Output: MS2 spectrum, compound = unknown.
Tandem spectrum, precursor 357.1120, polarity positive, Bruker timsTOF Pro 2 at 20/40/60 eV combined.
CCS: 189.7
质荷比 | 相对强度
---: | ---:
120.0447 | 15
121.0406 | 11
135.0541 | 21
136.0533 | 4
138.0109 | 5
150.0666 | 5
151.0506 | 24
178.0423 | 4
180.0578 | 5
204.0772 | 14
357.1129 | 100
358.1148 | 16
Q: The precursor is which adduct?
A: [M+H]+
Q: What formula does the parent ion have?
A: C18H18ClN4O2+
Q: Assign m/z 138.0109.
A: C7H5ClN+
Q: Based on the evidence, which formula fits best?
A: C18H17ClN4O2
Q: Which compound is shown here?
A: 4-{5-[1-(2-chlorophenyl)pyrrolidin-3-yl]-1,2,4-oxadiazol-3-yl}-3-methoxypyridine
Q: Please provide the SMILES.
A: COc1cnccc1-c1noc(C2CCN(c3ccccc3Cl)C2)n1
